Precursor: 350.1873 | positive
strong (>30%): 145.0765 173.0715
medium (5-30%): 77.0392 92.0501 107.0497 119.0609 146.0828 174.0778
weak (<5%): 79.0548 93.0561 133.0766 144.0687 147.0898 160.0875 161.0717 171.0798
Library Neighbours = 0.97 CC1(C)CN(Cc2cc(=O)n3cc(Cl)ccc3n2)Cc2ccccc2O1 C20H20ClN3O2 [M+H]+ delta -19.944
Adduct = [M+H]+
Neutral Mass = 349.1790
Formula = C21H23N3O2
Smiles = Cc1cccn2c(=O)cc(CN3Cc4ccccc4OC(C)(C)C3)nc12
Name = 2-[(2,2-dimethyl-2,3,4,5-tetrahydro-1,4-benzoxazepin-4-yl)methyl]-9-methyl-4H-pyrido[1,2-a]pyrimidin-4-one
Instrument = Bruker timsTOF Pro 2
Collision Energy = 60 eV
Ccs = 180.8
